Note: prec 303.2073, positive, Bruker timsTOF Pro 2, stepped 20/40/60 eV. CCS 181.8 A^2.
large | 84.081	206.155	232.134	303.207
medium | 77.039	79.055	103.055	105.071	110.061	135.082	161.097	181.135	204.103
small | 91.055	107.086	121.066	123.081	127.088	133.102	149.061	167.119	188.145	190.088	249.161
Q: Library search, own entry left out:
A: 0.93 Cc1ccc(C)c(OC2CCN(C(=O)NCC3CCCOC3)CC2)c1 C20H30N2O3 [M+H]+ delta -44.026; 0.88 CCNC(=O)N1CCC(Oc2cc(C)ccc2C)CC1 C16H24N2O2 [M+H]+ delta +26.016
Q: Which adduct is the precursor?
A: [M+H]+
Q: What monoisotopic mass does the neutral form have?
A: 302.1994
Q: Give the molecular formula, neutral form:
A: C18H26N2O2
Q: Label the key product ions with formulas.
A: 232.134 C14H18NO2+; 206.155 C13H20NO+; 204.103 C12H14NO2+; 181.135 C10H17N2O+; 135.082 C9H11O+; 110.061 C6H8NO+; 105.071 C8H9+; 84.081 C5H10N+
Q: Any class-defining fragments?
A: 84.081 = tetrahydropyridinium (piperidine type); 77.039 = phenyl
Q: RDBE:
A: 7
Q: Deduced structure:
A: Cc1ccc(C)c(OC2CCN(C(=O)NCC3CC3)CC2)c1
Q: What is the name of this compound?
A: N-(cyclopropylmethyl)-4-(2,5-dimethylphenoxy)piperidine-1-carboxamide
